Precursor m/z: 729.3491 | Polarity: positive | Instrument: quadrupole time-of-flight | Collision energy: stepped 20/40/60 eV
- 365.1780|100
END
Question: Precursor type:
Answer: [2M+H]+
Question: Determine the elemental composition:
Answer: C21H21FN4O
